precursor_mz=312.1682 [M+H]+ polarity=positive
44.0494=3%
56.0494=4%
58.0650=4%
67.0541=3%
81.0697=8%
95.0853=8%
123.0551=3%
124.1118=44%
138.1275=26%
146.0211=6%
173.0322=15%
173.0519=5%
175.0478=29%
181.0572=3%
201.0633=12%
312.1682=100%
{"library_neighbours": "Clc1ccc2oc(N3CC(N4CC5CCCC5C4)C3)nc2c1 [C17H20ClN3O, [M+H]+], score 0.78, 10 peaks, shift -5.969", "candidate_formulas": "C16H20F3N3 (0.0 ppm), C11H26N3O5P (-0.3 ppm), C12H26ClN3O4 (-0.8 ppm), C10H22FN5O5 (+1.4 ppm), C13H27ClFN3S (+3.5 ppm); 9 CHNOPSFCl formulas within 5 ppm", "formula": "C16H20F3N3", "groups": "tertiary amine; pyridine; pyrrolidine; trifluoromethyl", "smiles": "FC(F)(F)c1cc(N2CC(N3CC4CCCC4C3)C2)ccn1", "instrument": "Orbitrap ID-X, MSn scans merged into one pseudo-MS2", "collision_energy": "merged NCE 20/40/45/60"}
